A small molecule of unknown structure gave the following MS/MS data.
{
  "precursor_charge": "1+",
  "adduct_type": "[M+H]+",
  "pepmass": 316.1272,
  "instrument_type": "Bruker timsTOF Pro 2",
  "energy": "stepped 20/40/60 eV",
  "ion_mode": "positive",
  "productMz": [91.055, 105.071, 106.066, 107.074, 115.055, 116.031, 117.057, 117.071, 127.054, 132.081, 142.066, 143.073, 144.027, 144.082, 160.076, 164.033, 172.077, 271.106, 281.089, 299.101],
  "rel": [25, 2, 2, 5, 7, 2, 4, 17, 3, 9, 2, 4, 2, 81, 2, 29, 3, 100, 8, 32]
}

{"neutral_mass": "315.1195", "precursor_ion": "C14H17F3N3O2+", "fragments": "299.101 C14H14F3N2O2+; 281.089 C14H12F3N2O+; 271.106 C13H14F3N2O+; 164.033 C6H5F3NO+; 143.073 C10H9N+; 132.081 C9H10N+; 117.057 C8H7N+; 91.055 C7H7+", "neutral_losses": "H3N (ammonia) to 299.101, CH3NO (formamide (or NH3 + CO)) to 271.106", "formula": "C14H16F3N3O2", "rdbe": "7", "groups": "amide, lactam, aniline nitrogen, benzene ring, trifluoromethyl", "smiles": "Cc1cccc(NC2CCN(CC(F)(F)F)C2=O)c1C(N)=O"}
